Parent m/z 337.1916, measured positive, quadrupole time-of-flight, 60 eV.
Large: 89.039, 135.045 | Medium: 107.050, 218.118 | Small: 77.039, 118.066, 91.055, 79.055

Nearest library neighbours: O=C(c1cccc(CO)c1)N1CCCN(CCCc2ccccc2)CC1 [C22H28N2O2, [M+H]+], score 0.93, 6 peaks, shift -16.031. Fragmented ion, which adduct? [M+H]+. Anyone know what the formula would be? C21H24N2O2. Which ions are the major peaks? 218.118 C13H16NO2+, 135.045 C8H7O2+, 118.066 C8H8N+, 107.050 C7H7O+, 91.055 C7H7+, 89.039 C7H5+, 77.039 C6H5+. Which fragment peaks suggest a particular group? 91.055 = benzyl/tropylium, 77.039 = phenyl. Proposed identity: (3-{2-[(2,3-dihydro-1H-indol-1-yl)methyl]pyrrolidine-1-carbonyl}phenyl)methanol. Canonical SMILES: O=C(c1cccc(CO)c1)N1CCCC1CN1CCc2ccccc21.
